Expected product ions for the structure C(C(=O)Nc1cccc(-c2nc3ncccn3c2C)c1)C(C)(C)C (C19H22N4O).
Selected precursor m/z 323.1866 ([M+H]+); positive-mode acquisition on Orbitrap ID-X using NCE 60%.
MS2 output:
57.0695 = 16; 130.0647 = 8; 208.0869 = 6; 210.0905 = 5; 224.1059 = 16;
225.1135 = 100; 226.0977 = 5; 249.1140 = 8; 265.1086 = 14; 267.1244 = 19;
323.1871 = 32
